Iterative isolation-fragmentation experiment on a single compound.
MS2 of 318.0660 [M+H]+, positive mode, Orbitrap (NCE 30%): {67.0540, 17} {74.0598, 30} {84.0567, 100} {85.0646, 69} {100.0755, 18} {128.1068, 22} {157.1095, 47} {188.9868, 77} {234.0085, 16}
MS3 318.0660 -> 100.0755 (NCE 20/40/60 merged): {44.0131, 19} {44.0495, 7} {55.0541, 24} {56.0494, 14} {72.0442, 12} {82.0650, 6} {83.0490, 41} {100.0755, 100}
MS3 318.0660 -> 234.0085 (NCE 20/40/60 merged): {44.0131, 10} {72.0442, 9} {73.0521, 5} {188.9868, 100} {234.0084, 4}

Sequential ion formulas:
C14H18Cl2NO3+ -(C9H8Cl2O2)-> C5H10NO+
C14H18Cl2NO3+ -(C5H8O)-> C9H10Cl2NO2+
- Which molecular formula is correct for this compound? C14H17Cl2NO3
- Resolved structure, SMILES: O(c1ccc(Cl)cc1Cl)C(C)C(=O)NCC1CCCO1
